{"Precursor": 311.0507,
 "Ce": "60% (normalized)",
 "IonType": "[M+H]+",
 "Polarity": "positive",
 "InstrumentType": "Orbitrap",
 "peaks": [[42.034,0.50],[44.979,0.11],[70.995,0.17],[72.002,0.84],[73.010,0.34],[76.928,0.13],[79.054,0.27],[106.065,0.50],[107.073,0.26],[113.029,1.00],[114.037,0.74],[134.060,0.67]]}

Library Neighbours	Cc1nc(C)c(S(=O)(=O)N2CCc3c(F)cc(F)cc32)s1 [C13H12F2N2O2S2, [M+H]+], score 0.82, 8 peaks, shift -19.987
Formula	C13H14N2O3S2
Precursor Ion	C13H15N2O3S2+
Smiles	Cc1nc(C)c(S(=O)(=O)Nc2ccc3c(c2)COC3)s1
Name	N-(1,3-dihydro-2-benzofuran-5-yl)-2,4-dimethyl-1,3-thiazole-5-sulfonamide
